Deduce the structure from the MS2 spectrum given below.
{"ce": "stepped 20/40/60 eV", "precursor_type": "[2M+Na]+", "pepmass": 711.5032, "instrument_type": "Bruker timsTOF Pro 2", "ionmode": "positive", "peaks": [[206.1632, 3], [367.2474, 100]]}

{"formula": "C20H32N4O", "smiles": "c1(NCC(=O)N2CCN(C3CCCN(C)C3)CC2)c(C)cccc1C"}
